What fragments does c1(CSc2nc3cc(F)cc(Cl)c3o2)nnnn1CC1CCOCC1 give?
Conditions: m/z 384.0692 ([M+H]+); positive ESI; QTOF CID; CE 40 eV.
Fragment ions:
DOMINANT: 99.081 [C6H11O+], 171.997 | INTERMEDIATE: 69.071 [C5H9+], 79.055, 81.071 [C6H9+], 180.997, 201.953 [C7H2ClFNOS+], 202.960, 203.969 [C7H4ClFNOS+], 215.969 [C8H4ClFNOS+], 240.965
CCS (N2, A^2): 189.7
